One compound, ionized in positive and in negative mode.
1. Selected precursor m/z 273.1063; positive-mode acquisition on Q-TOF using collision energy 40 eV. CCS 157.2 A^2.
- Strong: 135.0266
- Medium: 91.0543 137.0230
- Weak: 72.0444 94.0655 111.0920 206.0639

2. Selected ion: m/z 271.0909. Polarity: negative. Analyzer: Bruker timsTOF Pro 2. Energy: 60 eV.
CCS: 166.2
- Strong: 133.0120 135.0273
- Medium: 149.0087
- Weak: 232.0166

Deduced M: 272.0990 from 273.1063 as [M+H]+, 272.0982 from 271.0909 as [M-H]-.
Which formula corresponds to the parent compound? C15H16N2OS
Which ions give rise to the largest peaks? from the [M-H]- precursor, 149.0087 C8H5OS-, 135.0273 C8H7S-, 133.0120 C8H5S-
Inferred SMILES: O=C(NCCn1cccc1)C1CSc2ccccc21
